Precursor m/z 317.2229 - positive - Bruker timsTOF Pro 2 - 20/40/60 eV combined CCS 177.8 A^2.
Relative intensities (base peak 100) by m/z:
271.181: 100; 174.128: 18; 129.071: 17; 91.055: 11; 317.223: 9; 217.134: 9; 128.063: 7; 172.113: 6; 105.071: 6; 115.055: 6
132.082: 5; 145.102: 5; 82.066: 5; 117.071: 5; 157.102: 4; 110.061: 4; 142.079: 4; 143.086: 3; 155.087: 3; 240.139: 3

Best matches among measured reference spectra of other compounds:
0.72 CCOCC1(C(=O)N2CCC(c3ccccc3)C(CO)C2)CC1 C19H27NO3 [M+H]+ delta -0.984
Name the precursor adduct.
[M+H]+
Calculate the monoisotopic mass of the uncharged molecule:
316.2151
Formulas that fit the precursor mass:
C19H28N2O2 (+1.7 ppm), C16H29FN2O3 (-1.9 ppm), C14H28F4N2O (+5.8 ppm), C12H25FN8O (+6.6 ppm), C16H32N2O2S (-8.9 ppm); 12 CHNOPSFCl formulas within 10 ppm
Composition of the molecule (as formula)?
C19H28N2O2
Give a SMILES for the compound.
CCOC(C(=O)N1CCC(CN)(c2ccccc2)CC1)C1CC1
